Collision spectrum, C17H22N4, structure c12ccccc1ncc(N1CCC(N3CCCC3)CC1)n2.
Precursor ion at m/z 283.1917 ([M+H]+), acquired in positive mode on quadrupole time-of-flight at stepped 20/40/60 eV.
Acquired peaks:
Large [over 30%]:
129.0455	158.0721	212.1191	283.1923
Medium [5 to 30%]:
102.0345	131.0610	184.0881
Small [up to 5%]:
157.0766	170.0723
